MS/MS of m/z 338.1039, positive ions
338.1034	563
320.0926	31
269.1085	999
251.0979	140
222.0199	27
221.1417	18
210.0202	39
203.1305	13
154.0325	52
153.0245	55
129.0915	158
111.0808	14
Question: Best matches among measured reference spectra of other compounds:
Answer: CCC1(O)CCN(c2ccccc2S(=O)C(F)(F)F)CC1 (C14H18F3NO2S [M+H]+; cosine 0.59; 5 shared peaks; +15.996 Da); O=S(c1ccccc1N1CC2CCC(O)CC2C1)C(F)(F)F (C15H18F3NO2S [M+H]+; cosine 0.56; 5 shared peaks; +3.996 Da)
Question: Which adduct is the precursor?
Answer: [M+H]+
Question: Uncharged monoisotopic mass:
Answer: 337.0959
Question: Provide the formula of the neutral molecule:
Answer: C14H18F3NO3S
Question: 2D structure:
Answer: O=S(c1ccccc1NCC1(CO)CCOCC1)C(F)(F)F
Question: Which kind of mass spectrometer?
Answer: Bruker timsTOF Pro 2
Question: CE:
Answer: 20 eV
Question: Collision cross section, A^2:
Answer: 166.8
